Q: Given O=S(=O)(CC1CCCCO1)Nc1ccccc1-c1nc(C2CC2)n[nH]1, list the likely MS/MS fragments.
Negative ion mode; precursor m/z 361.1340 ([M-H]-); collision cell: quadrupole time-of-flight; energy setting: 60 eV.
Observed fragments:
117.046:298 157.051:21[C8H5N4-] 171.081:70 197.084:76[C11H9N4-] 198.091:453 199.099:999[C11H11N4-]
